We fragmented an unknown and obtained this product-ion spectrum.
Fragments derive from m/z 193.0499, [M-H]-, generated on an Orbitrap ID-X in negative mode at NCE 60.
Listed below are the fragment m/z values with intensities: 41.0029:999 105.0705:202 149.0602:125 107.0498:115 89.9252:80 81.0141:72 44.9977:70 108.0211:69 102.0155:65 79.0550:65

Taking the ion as [M-H]-, the neutral mass is 193.0499 + 1.0073 = 194.0572 Da.
Neutral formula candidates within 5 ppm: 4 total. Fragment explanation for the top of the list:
C5H11ClN4O2 +0.6 ppm, 57%
C8H12F2OS -2.7 ppm, 78%
C11H11FS +3.2 ppm, 18%
C10H10O4 -3.8 ppm, 88%
Alternative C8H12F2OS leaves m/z 149.0602 unexplained; C10H10O4 annotates it as C9H9O2-.
The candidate C10H10O4 wins on explained fragment intensity; error -3.8 ppm, RDBE 6.
The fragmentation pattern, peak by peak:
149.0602 C9H9O2-, loss of carbon dioxide (CO2)
108.0211 C6H4O2-, loss of C4H5O2
107.0498 C7H7O-, loss of C3H2O3
105.0705 C8H9-, loss of C2O4
79.0550 C6H7-, loss of C4H2O4
44.9977 CHO2-, loss of C9H8O2
41.0029 C2HO-, loss of C8H8O3
Portions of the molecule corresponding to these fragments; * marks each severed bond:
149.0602 *C1COc2cc(O)ccc2C1
108.0211 *Oc1cc(O)ccc1*
107.0498 *Cc1ccc(O)cc1*
On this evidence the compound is 7-hydroxychromane-3-carboxylic acid (C10H10O4), SMILES O=C(O)C1COc2cc(O)ccc2C1.
